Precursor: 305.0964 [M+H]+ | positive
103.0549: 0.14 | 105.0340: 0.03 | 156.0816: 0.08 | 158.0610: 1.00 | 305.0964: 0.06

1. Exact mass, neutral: 304.0882
2. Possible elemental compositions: C12H14F6O2 (-2.2 ppm), C15H16N2O3S (+3.2 ppm), C7H12F4N6O3 (-5.2 ppm), C11H20F3O2PS (+5.8 ppm), C12H14F2N2O5 (+6.7 ppm); 60 CHNOPSFCl formulas within 10 ppm
3. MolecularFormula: C15H16N2O3S
4. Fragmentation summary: 158.0610 C10H8NO+
5. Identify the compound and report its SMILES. c1(CN(CC#C)S(=O)(=O)CC)ncc(-c2ccccc2)o1
6. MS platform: Bruker timsTOF Pro 2
7. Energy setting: 20 eV
8. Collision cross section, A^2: 167.4
